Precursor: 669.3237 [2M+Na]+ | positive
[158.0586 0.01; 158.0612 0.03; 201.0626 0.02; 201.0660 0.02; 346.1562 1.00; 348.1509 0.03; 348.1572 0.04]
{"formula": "C16H25N3O2S", "smiles": "Cc1cc(C)c(CNC(=O)N2CCSC(C(C)C)C2)c(=O)[nH]1", "name": "N-[(4,6-dimethyl-2-oxo-1,2-dihydropyridin-3-yl)methyl]-2-(propan-2-yl)thiomorpholine-4-carboxamide", "instrument": "Bruker timsTOF Pro 2", "collision_energy": "40 eV", "ccs": "254.0"}
